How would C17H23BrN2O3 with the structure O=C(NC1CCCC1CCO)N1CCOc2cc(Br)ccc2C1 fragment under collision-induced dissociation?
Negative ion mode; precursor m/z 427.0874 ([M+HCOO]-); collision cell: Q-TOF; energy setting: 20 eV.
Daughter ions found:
BIG PEAKS (over 30%)	225.9877 [C9H9BrNO-] 381.0820 [C17H22BrN2O3-]
MID-SIZE PEAKS (5 to 30%)	383.0852
SMALL PEAKS (up to 5%)	427.0873
